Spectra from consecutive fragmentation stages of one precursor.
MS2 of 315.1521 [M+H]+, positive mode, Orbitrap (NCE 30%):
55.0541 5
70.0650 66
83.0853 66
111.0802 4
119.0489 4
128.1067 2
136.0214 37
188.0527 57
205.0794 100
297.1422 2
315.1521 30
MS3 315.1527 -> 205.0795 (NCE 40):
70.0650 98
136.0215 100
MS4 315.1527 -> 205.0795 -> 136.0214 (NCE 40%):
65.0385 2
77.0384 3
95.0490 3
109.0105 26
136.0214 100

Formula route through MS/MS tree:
C18H23N2OS+ -(C7H10O)-> C11H13N2S+ -(C4H7N)-> C7H6NS+
Chemical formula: C18H22N2OS. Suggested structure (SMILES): O=C(C1CCCCC1)N1CCCC1c1nc2ccccc2s1.
